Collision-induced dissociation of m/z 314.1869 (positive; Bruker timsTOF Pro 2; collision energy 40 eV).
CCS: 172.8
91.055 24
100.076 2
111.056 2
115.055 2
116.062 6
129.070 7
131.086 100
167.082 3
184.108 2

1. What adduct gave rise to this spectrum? [M+H]+
2. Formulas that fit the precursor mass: C12H29Cl2N5 (-1.2 ppm), C18H23N3O2 (+1.9 ppm), C8H24FN9OS (-3.9 ppm), C13H24ClN7 (+4.6 ppm), C11H28FN5S2 (+8.3 ppm); 26 CHNOPSFCl formulas within 10 ppm
3. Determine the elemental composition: C18H23N3O2
4. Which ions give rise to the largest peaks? 131.086 C10H11+; 129.070 C10H9+; 91.055 C7H7+
5. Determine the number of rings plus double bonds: 9
6. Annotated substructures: secondary amine, benzene ring
7. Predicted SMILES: Cc1noc(C2CCC(CNC3CCc4ccccc4C3)O2)n1
8. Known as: N-{[(2R,5S)-5-(3-methyl-1,2,4-oxadiazol-5-yl)oxolan-2-yl]methyl}-1,2,3,4-tetrahydronaphthalen-2-amine
